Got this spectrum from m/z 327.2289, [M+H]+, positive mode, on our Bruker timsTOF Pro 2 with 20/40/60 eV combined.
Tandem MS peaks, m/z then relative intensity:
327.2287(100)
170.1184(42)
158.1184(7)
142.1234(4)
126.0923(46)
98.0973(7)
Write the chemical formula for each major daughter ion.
170.1184 C9H16NO2+; 158.1184 C8H16NO2+; 142.1234 C8H16NO+; 126.0923 C7H12NO+; 98.0973 C6H12N+
State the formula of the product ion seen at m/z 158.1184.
C8H16NO2+
Write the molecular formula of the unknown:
C17H30N2O4
How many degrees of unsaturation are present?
4
Substructures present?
ester; amide; tertiary amine; piperidine; morpholine
Canonical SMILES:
CC1CCCCN1C(=O)COC(=O)CCCCN1CCOCC1
